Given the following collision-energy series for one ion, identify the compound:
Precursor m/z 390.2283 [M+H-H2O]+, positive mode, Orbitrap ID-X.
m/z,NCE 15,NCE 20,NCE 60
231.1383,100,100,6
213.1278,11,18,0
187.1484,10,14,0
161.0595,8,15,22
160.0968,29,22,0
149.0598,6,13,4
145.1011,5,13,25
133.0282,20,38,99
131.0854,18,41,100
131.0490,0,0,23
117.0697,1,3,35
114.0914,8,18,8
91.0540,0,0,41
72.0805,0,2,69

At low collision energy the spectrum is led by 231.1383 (C15H19O2+); at high energy, 131.0854 (C10H11+) takes over.
formula: C22H33NO6
class: Naphthofurans
smiles: C1CC(C)(C)C2CC=C3C(=O)OCC3(O)C2(C)C1OC(=O)C(NC(C)=O)C(C)C
name: Berkedrimane B
reported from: Penicillium solitum
